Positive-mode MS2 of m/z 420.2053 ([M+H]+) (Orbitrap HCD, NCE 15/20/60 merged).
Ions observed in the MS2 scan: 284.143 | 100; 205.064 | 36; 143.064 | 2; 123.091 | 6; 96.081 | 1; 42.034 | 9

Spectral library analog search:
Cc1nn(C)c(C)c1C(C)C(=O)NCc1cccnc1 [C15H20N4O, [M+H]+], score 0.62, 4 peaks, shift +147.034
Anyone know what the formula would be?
C20H29N5O3S
Precursor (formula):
C20H30N5O3S+
Fragment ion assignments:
284.143 C13H22N3O2S+, 123.091 C7H11N2+, 42.034 C2H4N+
Molecular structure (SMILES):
CC(C)c1nc(S(=O)(=O)N2CCC(COc3cc4c(nn3)CCC4)CC2)cn1C
